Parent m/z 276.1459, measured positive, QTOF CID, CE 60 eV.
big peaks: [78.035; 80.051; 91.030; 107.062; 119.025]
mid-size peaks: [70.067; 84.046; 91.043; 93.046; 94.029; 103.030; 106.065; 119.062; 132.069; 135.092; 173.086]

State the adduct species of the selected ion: [M+H]+
Based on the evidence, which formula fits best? C13H17N5O2
Suggested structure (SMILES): CCC1CN(C(=O)c2ccc3nnnn3c2)CCCO1
Name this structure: 2-ethyl-4-{[1,2,3,4]tetrazolo[1,5-a]pyridine-6-carbonyl}-1,4-oxazepane
